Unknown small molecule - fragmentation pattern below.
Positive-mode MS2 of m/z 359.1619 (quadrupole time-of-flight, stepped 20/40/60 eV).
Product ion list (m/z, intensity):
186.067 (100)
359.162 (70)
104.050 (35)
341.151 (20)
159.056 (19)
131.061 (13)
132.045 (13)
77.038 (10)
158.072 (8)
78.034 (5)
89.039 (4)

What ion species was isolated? [M+H]+. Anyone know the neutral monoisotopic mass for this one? 358.1542. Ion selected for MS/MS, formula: C20H19N6O+. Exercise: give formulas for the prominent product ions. 341.151 C20H17N6+, 186.067 C10H8N3O+, 132.045 C8H6NO+, 104.050 C7H6N+, 77.038 C6H5+. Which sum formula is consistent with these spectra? C20H18N6O. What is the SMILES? Cc1c[nH]c(-c2ccccc2NC(=O)c2ccc(-n3cncn3)c(C)c2)n1. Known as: 3-methyl-N-[2-(4-methyl-1H-imidazol-2-yl)phenyl]-4-(1H-1,2,4-triazol-1-yl)benzamide.
